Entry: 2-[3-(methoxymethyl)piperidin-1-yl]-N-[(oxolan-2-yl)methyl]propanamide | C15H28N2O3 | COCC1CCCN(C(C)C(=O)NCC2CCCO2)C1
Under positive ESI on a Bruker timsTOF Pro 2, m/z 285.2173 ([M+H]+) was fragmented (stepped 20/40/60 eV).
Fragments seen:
72.082|27 124.113|5 156.139|100 285.218|56
Ion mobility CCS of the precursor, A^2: 173.8
